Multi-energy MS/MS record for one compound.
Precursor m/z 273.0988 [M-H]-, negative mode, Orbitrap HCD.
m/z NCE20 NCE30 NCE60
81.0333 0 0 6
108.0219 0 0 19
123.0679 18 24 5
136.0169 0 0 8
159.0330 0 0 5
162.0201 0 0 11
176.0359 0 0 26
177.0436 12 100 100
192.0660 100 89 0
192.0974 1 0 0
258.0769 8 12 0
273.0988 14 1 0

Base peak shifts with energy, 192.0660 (C10H10NO3-) first, then 177.0436 (C9H7NO3-) at the top of the ramp.
FORMULA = C13H14N4O3
SMILES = COc1ccc(O)c(C(=O)N2CCn3cnnc3C2)c1
